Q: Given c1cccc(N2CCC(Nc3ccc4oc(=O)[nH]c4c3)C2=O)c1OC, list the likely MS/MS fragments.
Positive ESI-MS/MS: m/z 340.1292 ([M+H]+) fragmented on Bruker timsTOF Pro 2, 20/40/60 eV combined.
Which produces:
strong (>30%): 136.077 [C8H10NO+]
medium (5-30%): 120.045 [C7H6NO+] 121.053 [C7H7NO+] 150.044 [C7H6N2O2+] 340.130 [C18H18N3O4+]
weak (<5%): 162.092 [C10H12NO+]
